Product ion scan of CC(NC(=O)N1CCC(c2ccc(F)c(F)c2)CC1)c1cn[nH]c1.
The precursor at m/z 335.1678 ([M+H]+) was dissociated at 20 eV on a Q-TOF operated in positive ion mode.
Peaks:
95.061  55, 181.083  4 C11H11F2+, 198.109  3 C11H14F2N+, 224.089  100 C12H12F2NO+, 241.115  55 C12H15F2N2O+, 267.131  27 C14H17F2N2O+, 335.168  3 C17H21F2N4O+
